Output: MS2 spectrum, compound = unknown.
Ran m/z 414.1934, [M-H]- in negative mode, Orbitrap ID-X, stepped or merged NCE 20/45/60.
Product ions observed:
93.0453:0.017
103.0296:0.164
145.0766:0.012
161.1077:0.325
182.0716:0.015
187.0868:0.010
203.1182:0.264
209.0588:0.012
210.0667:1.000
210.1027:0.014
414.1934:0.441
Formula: C24H25N5O2
Groups: amide; benzene ring; pyridine
Smiles: C1N(C(C)=O)c2cc(NC(=O)c3cccnc3NCc3ccncc3)ccc2C1(C)C
